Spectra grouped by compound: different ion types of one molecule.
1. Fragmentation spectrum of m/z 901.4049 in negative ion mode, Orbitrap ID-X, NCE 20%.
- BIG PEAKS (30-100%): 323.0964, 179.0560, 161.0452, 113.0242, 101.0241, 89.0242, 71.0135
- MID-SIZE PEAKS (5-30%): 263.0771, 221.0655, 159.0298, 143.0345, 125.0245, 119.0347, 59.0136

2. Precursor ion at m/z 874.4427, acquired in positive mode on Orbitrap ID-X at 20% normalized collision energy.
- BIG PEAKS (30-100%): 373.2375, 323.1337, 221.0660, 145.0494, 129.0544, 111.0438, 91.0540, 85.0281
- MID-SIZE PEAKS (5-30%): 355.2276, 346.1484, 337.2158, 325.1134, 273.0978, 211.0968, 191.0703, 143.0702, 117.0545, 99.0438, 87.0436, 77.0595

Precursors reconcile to 856.4067 from 901.4049 as [M+HCOO]-, 856.4089 from 874.4427 as [M+NH4]+.
What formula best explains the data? C42H64O18. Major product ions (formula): from the [M+HCOO]- precursor, 323.0964 C12H19O10-, 179.0560 C6H11O6-, 161.0452 C6H9O5-, 101.0241 C4H5O3-, 71.0135 C3H3O2-. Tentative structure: COC1C(O)C(OC2CCC3(C)C(CCC4C3CC3C(=C)C(C5=CC(=O)OC5)CCC34O)C2)OC(C)C1OC1OC(COC2OC(CO)C(O)C(O)C2O)C(O)C(O)C1O. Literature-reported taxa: Thevetia peruviana, Thevetia neriifolia.
